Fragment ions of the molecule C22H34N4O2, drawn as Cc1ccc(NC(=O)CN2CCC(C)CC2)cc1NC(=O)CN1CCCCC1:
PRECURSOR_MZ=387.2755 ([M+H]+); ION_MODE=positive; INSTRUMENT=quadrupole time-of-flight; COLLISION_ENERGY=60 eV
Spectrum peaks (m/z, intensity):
strong (>30%): 112.1128 [C7H14N+] 98.0968 [C6H12N+]
medium (5-30%): 70.0664 [C4H8N+]
weak (<5%): 69.0712 [C5H9+]
